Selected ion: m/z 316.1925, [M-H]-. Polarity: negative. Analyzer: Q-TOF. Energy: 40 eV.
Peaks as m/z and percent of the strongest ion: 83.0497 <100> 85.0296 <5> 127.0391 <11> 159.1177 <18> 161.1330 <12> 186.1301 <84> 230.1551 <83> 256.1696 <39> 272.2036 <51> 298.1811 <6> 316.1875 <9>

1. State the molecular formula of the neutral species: C19H27NO3
2. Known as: 5-(7-tert-butyl-1,2,3,4-tetrahydroisoquinolin-2-yl)-3-methyl-5-oxopentanoic acid
3. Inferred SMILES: C(C)(C)(C)c1ccc2c(c1)CN(C(=O)CC(C)CC(=O)O)CC2
